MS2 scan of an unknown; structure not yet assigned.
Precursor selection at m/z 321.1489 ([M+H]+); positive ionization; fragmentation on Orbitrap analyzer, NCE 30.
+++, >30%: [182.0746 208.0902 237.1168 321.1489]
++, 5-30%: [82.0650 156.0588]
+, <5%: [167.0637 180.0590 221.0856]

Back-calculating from [M+H]+, 321.1489 - 1.0073 yields a neutral mass of 320.1416 Da.
Of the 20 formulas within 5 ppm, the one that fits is C14H20N6OS (-1.0 ppm, RDBE 8).
Key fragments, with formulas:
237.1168 C11H17N4S+, loss of C3H4N2O
221.0856 C10H13N4S+, loss of C4H8N2O
208.0902 C10H14N3S+, loss of C4H7N3O
182.0746 C8H12N3S+, loss of C6H9N3O
180.0590 C8H10N3S+, loss of C6H11N3O
156.0588 C6H10N3S+, loss of C8H11N3O
82.0650 C5H8N+, loss of C9H13N5OS
The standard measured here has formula C14H20N6OS and structure CSc1ncc(C)c(N2CCN(Cc3noc(C)n3)CC2)n1.
